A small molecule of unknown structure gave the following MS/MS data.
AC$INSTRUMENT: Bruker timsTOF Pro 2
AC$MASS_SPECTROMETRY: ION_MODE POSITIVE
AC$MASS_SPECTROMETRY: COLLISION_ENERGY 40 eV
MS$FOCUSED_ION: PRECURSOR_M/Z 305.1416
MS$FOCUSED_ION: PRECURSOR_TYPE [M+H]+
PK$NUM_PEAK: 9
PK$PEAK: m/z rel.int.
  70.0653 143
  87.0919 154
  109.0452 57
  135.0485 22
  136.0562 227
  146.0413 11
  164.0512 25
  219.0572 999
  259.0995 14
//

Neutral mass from [M+H]+: 305.1416 - 1.0073 = 304.1343 Da.
With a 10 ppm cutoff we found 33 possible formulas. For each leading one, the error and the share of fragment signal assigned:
C8H17FN10S +0.3 ppm, 99%
C15H17FN4O2 +2.5 ppm, 100%
C10H18ClFN8 +5.3 ppm, 99%
C8H14F2N10O +7.6 ppm, 100%
C10H20N6O3S +8.4 ppm, 100%
Fragment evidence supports C15H17FN4O2 and C8H14F2N10O equally; accepted formula C15H17FN4O2 at +2.5 ppm with RDBE 9.
Annotated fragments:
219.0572 C11H8FN2O2+, loss of C4H10N2
109.0452 C7H6F+, loss of C8H12N4O2; fluorobenzyl
87.0919 C4H11N2+, loss of C11H7FN2O2
70.0653 C4H8N+, loss of C11H10FN3O2; pyrrolinium (proline/pyrrolidine immonium)
Bond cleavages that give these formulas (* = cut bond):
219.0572 *C(=O)c1nn(-c2ccc(F)cc2C)cc1O
109.0452 *c1ccc(F)cc1C
87.0919 *N1CCC(N)C1
Final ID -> Cc1cc(F)ccc1-n1cc(O)c(C(=O)N2CCC(N)C2)n1 | C15H17FN4O2
Record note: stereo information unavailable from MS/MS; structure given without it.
